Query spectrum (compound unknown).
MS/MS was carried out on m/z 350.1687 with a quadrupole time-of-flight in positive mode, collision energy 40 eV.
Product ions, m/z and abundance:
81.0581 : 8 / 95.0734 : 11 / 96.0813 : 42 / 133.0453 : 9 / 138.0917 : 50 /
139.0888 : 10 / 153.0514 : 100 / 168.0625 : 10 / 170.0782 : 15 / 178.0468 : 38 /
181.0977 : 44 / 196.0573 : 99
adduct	[M+H]+
formula	C18H21F2N3O2
smiles	CCC(NC(=O)N1CCc2c(F)ccc(F)c2C1)c1c(C)noc1C
name	N-[1-(3,5-dimethyl-1,2-oxazol-4-yl)propyl]-5,8-difluoro-1,2,3,4-tetrahydroisoquinoline-2-carboxamide
